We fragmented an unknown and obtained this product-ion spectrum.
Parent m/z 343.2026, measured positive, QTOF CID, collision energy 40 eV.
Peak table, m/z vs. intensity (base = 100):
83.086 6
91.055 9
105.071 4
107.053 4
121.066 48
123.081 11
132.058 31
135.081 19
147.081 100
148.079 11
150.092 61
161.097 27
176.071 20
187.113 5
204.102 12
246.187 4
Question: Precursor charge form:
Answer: [M+H-NH3]+
Question: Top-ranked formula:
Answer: C20H29N3O3
Question: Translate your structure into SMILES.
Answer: COc1ccc2c(c1)CN(C(=O)CCNC(N)=O)C(C1CCCCC1)C2
